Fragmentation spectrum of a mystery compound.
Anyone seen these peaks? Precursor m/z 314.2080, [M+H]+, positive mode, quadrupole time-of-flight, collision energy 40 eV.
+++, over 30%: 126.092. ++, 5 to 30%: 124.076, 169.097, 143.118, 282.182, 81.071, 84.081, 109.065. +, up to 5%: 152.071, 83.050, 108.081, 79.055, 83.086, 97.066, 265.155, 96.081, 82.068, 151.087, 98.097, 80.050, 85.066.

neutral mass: 313.2002
diagnostic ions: 84.081 = tetrahydropyridinium (piperidine type)
formula: C15H27N3O4
smiles: COCC(NC(=O)N1CCCC(CC(N)=O)C1)C1CCCO1
